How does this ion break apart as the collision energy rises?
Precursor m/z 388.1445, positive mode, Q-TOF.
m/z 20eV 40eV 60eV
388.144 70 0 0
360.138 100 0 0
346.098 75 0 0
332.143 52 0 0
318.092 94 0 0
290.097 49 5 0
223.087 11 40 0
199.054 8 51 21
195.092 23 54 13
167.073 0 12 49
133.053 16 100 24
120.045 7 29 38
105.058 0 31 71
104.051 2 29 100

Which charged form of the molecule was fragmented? [M+H]+. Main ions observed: 346.098 C15H16N5O3S+, 120.045 C7H6NO+, 105.058 C7H7N+, 104.051 C7H6N+. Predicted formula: C18H21N5O3S. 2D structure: CC(C)N(C)S(=O)(=O)c1ccc(NC(=O)Cn2nnc3ccccc32)cc1.
